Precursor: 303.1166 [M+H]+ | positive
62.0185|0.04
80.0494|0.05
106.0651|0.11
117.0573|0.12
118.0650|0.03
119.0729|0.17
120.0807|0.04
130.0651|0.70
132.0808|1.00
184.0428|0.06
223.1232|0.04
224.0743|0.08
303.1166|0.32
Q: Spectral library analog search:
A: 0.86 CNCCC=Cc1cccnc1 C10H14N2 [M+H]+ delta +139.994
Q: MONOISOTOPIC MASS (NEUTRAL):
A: 302.1089
Q: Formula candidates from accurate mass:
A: C16H18N2O2S (+1.4 ppm), C11H21F3N2S2 (-1.7 ppm), C13H16F6O (-4.0 ppm), C21H15FO (-4.5 ppm); 24 CHNOPSFCl formulas within 5 ppm
Q: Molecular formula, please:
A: C16H18N2O2S
Q: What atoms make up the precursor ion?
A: C16H19N2O2S+
Q: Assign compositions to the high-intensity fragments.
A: 132.0808 C9H10N+, 130.0651 C9H8N+, 119.0729 C8H9N+
Q: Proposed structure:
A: CS(=O)(=O)c1ccccc1N1CCCC1c1cccnc1
Q: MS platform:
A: Orbitrap ID-X
Q: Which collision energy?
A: NCE 30%
